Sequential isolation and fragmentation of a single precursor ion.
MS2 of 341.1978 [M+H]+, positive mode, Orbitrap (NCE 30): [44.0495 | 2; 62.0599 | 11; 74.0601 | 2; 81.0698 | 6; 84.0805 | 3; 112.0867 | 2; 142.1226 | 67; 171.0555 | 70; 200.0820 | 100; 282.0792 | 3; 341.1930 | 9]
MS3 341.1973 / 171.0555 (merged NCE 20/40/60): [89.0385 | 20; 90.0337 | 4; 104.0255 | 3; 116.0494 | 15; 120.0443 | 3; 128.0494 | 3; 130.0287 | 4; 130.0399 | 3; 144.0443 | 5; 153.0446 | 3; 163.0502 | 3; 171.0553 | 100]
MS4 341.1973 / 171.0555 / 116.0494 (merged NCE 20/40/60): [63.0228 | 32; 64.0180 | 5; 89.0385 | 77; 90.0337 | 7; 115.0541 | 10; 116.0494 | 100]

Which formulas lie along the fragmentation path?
C19H25N4O2+, minus C9H18N2O gives C10H7N2O+, minus C2HNO gives C8H6N+
FORMULA: C19H24N4O2
NAME: N-(1-methyl-3-phenyl-1H-pyrazol-4-yl)-6-oxa-9-azaspiro[4.5]decane-9-carboxamide
SMILES: Cn1cc(NC(=O)N2CCOC3(CCCC3)C2)c(-c2ccccc2)n1
